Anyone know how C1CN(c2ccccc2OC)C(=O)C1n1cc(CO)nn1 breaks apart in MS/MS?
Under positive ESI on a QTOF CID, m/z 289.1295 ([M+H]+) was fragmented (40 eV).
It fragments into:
**above 30% of base peak** 120.045 [C7H6NO+] 121.053 [C5H5N4+] 130.065 [C9H8N+] 131.073 [C9H9N+] 136.076 [C8H10NO+] 146.060 [C9H8NO+] 147.068 [C7H7N4+] 162.092 [C10H12NO+]
**5-30%** 119.074 [C8H9N+] 134.061 [C8H8NO+] 149.048 [C6H5N4O+] 162.056 [C9H8NO2+]
CCS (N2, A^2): 169.7
